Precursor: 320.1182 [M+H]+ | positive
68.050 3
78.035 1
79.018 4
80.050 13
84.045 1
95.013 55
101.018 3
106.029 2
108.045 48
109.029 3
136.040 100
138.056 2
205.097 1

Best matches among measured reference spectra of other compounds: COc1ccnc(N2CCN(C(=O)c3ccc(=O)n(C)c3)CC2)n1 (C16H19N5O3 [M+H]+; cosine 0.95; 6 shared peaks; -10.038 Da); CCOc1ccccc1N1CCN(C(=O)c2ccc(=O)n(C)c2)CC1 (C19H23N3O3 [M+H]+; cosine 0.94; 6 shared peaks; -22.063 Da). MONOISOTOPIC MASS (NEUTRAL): 319.1103. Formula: C14H17N5O2S. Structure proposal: Cc1nsc(N2CCN(C(=O)c3ccc(=O)n(C)c3)CC2)n1. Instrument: Bruker timsTOF Pro 2. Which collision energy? 60 eV. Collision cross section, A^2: 182.0.
